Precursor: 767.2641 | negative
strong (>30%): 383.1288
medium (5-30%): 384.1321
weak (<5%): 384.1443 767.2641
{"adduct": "[2M-H]-", "formula": "C17H24N2O6S", "rdbe": "7", "instrument": "Bruker timsTOF Pro 2", "collision_energy": "20 eV", "ccs": "255.4"}
